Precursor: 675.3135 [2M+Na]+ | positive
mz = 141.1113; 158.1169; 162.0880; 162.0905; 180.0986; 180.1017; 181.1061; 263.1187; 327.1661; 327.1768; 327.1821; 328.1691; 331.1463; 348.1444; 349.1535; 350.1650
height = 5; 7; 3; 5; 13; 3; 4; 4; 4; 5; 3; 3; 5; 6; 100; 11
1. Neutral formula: C19H22N2O3
2. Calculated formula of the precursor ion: C38H44N4NaO6+
3. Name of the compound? 3-[1-(5-phenyl-1H-pyrrole-2-carbonyl)piperidin-2-yl]propanoic acid
4. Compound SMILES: O=C(O)CCC1CCCCN1C(=O)c1ccc(-c2ccccc2)[nH]1
5. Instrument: Bruker timsTOF Pro 2
6. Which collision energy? 20/40/60 eV combined
7. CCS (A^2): 249.9
